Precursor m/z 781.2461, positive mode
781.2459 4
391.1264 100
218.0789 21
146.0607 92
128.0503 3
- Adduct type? [2M+H]+
- State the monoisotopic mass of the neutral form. 390.1191
- What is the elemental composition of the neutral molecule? C20H17F3N2O3
- Looking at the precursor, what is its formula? C40H35F6N4O6+
- What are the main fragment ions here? 391.1264 C20H18F3N2O3+, 218.0789 C10H11F3NO+
- Structure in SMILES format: O=C1CC(C(=O)N2CCCc3cc(OC(F)(F)F)ccc32)c2ccccc2N1
- MS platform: Bruker timsTOF Pro 2
- Which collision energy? 20/40/60 eV combined
- Collision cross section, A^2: 263.2
